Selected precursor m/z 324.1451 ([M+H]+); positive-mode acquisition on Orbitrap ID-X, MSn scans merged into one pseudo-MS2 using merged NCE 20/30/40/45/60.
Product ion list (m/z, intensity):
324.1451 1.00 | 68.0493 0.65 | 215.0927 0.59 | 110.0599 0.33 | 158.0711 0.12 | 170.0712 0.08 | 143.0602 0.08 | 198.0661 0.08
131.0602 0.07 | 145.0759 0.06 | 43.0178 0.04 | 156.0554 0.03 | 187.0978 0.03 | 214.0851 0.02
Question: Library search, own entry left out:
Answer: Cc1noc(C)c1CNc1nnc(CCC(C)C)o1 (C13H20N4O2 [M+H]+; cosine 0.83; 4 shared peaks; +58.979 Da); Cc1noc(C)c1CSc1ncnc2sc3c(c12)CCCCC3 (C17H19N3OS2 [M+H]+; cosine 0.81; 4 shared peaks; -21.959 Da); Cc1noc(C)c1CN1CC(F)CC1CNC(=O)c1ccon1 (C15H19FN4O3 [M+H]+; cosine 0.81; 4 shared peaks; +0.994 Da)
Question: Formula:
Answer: C17H17N5O2
Question: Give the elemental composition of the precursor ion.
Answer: C17H18N5O2+
Question: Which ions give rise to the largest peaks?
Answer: 215.0927 C11H11N4O+; 170.0712 C10H8N3+; 158.0711 C9H8N3+; 110.0599 C6H8NO+; 68.0493 C4H6N+
Question: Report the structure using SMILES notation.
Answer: OC1=C(c2nc3ccccc3[nH]2)C(=N)N(Cc2c(C)noc2C)C1
